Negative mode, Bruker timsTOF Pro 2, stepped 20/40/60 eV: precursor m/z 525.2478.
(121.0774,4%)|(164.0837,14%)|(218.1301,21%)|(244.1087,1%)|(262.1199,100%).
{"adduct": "[2M-H]-", "formula": "C13H17N3O3", "precursor_ion": "C26H33N6O6-", "smiles": "n1[nH]c2c(c1C(=O)N1CCC(C(=O)O)C1)CCCC2", "name": "1-(4,5,6,7-tetrahydro-1H-indazole-3-carbonyl)pyrrolidine-3-carboxylic acid"}
